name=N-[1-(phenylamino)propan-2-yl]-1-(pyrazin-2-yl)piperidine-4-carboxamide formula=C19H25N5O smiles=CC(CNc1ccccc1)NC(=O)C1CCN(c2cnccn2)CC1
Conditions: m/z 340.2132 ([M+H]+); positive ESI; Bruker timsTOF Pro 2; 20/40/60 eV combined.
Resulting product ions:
108.0567(19) <C5H6N3+> / 134.0839(13) <C8H10N2+> / 152.1079(7) <C9H14NO+> / 160.0877(4) <C9H10N3+> / 162.1035(11) <C9H12N3+> / 172.0878(13) <C10H10N3+> / 188.1062(7) <C12H14NO+> / 189.1145(46) <C10H13N4+> / 247.1562(100) <C13H19N4O+> / 323.1872(8) <C19H23N4O+> / 340.2137(38) <C19H26N5O+>
